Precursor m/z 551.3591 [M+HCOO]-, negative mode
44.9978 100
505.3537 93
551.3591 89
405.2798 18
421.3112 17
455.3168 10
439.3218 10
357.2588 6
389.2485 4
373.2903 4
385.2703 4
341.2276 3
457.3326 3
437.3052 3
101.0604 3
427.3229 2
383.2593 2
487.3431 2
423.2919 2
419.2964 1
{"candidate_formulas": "C26H46F4N4O (+0.2 ppm), C30H50O6 (+0.3 ppm), C24H43FN10O (+0.7 ppm), C19H43F5N10 (+3.3 ppm), C26H52ClFN4S (+4.7 ppm); 29 CHNOPSFCl formulas within 5 ppm", "formula": "C30H50O6", "groups": "alcohol", "smiles": "CC1(C)CC2C3=CCC4C5(C)CCC(O)C(C)(CO)C5CCC4(C)C3(C)CC(O)C2(CO)C(O)C1O", "reported_from": "Gymnema sylvestre, Camellia sasanqua, among others", "instrument": "Orbitrap ID-X", "collision_energy": "merged NCE 20/30/60"}
